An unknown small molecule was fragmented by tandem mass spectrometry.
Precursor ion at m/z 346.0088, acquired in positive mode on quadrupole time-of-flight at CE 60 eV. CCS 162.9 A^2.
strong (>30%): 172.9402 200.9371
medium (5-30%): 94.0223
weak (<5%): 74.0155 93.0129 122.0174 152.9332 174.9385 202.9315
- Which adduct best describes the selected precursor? [M+H]+
- Composition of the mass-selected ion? C13H14BrFNO4+
- What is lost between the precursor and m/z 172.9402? C7H11NO4
- Formula: C13H13BrFNO4
- Ring/double-bond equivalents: 7
- Please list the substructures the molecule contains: ester, amide, alcohol, methoxy, benzene ring, pyrrolidine, aryl fluoride
- Can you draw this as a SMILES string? COC(=O)C1CC(O)CN1C(=O)c1cc(Br)ccc1F
